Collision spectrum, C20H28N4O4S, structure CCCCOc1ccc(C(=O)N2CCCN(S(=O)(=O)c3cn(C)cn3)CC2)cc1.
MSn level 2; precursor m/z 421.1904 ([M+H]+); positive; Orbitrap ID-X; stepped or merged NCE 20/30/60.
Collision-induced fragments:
	112.075: 6 [C6H10NO+]
	121.028: 100 [C7H5O2+]
	135.044: 4 [C8H7O2+]
	177.091: 92 [C11H13O2+]
	421.192: 14 [C20H29N4O4S+]
